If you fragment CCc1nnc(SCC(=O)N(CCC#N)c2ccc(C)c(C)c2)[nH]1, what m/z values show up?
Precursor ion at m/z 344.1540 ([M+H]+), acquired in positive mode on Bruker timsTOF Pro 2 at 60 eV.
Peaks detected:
83.060 [197] C4H7N2+
84.985 [287] C2HN2S+
86.006 [449]
98.071 [228] C4H8N3+
106.067 [132]
113.017 [1000] C4H5N2S+
121.089 [186] C8H11N+
130.066 [180] C9H8N+
131.073 [285] C9H9N+
134.097 [196] C9H12N+
142.044 [795] C5H8N3S+
146.096 [173] C10H12N+
Ion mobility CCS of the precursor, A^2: 182.4
